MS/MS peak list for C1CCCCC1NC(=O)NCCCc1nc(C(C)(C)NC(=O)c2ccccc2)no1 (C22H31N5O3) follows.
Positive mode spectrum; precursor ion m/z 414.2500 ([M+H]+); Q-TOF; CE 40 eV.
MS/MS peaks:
77.0395; I=8
105.0342; I=100
111.0559; I=5
122.0609; I=12
151.0874; I=7
162.0920; I=8
168.1139; I=10
289.1667; I=7
Collision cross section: 205.2
